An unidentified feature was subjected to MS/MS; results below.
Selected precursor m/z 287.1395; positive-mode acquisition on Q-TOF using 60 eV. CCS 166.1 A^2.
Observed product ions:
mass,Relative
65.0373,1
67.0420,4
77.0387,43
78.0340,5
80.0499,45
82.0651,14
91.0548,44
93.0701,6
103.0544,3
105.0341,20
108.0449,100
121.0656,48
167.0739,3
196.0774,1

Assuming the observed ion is [M+H]+, M is 287.1395 - 1.0073 = 286.1322 Da.
Mass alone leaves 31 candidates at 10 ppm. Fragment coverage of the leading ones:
C16H18N2O3 +1.7 ppm, 95%
C10H19N6O2P +5.3 ppm, 95%
C9H15FN8O2 +7.1 ppm, 95%
Parsimony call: C16H18N2O3 (+1.7 ppm, RDBE 9) beats C10H19N6O2P, which covers the fragments equally but needs more heteroatom kinds.
Main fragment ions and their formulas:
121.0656 C8H9O+, loss of C8H10N2O2
108.0449 C6H6NO+, loss of C10H13NO2
91.0548 C7H7+, loss of C9H12N2O3; benzyl/tropylium
80.0499 C5H6N+, loss of C11H13NO3
77.0387 C6H5+, loss of C10H14N2O3; phenyl
Likely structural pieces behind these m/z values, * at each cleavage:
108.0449 *C(=O)c1cccn1C
91.0548 *C(*)c1ccccc1
80.0499 *c1cccn1C
77.0387 *c1ccccc1
The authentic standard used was methyl 3-[(1-methyl-1H-pyrrol-2-yl)formamido]-3-phenylpropanoate, C16H18N2O3, SMILES c1ccn(C)c1C(=O)NC(CC(=O)OC)c1ccccc1.
